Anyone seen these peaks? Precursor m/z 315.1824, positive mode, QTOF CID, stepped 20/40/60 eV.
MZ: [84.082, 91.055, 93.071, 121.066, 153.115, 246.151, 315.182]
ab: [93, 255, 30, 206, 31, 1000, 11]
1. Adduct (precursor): [M+H]+
2. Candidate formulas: C17H22N4O2 (+2.7 ppm), C9H26N6O4S (+4.8 ppm), C16H26O6 (+7.0 ppm); 27 CHNOPSFCl formulas within 10 ppm
3. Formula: C17H22N4O2
4. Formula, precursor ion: C17H23N4O2+
5. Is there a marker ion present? 91.055 = benzyl/tropylium
6. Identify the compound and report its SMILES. c1ccc(CCC(=O)N2CCCC2Cn2ccnn2)c(OC)c1
